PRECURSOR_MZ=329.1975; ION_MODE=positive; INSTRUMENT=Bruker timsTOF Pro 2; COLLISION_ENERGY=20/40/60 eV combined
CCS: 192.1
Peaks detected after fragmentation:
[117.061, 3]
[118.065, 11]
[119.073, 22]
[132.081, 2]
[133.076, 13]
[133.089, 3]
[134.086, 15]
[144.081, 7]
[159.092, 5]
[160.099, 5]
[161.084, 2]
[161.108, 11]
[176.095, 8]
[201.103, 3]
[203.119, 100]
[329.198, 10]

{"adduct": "[M+H]+", "formula": "C18H24N4O2", "groups": "amide; aniline nitrogen; benzene ring", "smiles": "CC(=O)N1CCc2cc(NC(C)c3nc(C(C)(C)C)no3)ccc21"}
